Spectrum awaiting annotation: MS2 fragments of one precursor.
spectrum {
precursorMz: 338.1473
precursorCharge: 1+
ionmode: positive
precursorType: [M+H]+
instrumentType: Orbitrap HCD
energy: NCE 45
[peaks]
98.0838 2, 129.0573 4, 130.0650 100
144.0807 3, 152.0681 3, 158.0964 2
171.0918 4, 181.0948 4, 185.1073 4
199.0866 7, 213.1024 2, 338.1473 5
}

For [M+H]+ the neutral molecule weighs 338.1473 - 1.0073 = 337.1400.
22 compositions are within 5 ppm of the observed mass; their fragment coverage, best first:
C15H15N9O +0.2 ppm, 100%
C17H18F3N3O -0.5 ppm, 100%
C12H16FN9O2 -3.2 ppm, 100%
C14H19N5O5 +4.2 ppm, 100%
C13H20N7O2P -4.7 ppm, 97%
Explained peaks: C17H18F3N3O ties C15H15N9O. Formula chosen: C17H18F3N3O (-0.5 ppm, RDBE 9).
How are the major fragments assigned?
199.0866 C12H11N2O+, loss of C5H8F3N
185.1073 C12H13N2+, loss of C5H6F3NO
181.0948 C7H12F3N2+, loss of C10H7NO
171.0918 C11H11N2+, loss of C6H8F3NO
130.0650 C9H8N+, loss of C8H11F3N2O
129.0573 C9H7N+, loss of C8H12F3N2O
Pieces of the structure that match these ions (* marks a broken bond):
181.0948 *N1CCN(CC(F)(F)F)C(C)C1
130.0650 *c1ccnc2ccccc12
129.0573 *c1ccnc2ccccc12
Structure: c1cc(C(=O)N2CCN(CC(F)(F)F)C(C)C2)c2ccccc2n1 (C17H18F3N3O).
